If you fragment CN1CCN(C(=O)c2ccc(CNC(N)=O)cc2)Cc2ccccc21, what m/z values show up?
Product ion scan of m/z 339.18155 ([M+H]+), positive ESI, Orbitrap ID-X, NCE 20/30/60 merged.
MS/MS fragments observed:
177.06579: 1.00
220.10816: 0.99
146.09629: 0.83
160.03912: 0.62
132.04423: 0.44
339.18157: 0.33
131.07281: 0.18
203.08143: 0.18
